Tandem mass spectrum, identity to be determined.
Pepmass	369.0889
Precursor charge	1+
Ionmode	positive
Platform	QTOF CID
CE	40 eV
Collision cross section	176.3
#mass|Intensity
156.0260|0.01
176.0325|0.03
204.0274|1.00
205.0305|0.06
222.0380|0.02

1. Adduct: [M+H]+
2. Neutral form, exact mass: 368.0806
3. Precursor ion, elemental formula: C17H16F3N2O2S+
4. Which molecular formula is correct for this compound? C17H15F3N2O2S
5. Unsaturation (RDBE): 10
6. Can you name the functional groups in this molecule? amide; thioether; benzene ring; pyridine; trifluoromethyl
7. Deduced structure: CC1CN(C(=O)c2cccn(CC(F)(F)F)c2=O)c2ccccc2S1
8. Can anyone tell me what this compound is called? 3-(2-methyl-3,4-dihydro-2H-1,4-benzothiazine-4-carbonyl)-1-(2,2,2-trifluoroethyl)-1,2-dihydropyridin-2-one
